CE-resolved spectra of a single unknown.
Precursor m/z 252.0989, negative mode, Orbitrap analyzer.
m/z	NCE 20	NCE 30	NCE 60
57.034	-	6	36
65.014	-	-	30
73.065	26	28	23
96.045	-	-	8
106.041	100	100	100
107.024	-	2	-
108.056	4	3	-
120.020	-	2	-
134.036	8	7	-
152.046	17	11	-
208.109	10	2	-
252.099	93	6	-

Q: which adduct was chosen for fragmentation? [M-H]-
Molecular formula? C11H15N3O4
Proposed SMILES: CC(C)(C)OC(=O)N1Cc2[nH]ncc2C1C(=O)O
What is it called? (R)-5-(TERT-BUTOXYCARBONYL)-2,4,5,6-TETRAHYDROPYRROLO[3,4-C]PYRAZOLE-4-CARBOXYLIC ACID
